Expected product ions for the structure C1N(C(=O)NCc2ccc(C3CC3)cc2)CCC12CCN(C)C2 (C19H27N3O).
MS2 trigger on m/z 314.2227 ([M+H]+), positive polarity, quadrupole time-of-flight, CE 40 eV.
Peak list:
MZ	I	assignment
91.054	0.21	C7H7+
115.055	0.05	C9H7+
116.062	0.11	C9H8+
124.076	0.02	C7H10NO+
129.070	0.06	C10H9+
131.086	1.00	C10H11+
167.119	0.13	C9H15N2O+
Ion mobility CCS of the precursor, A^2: 176.5
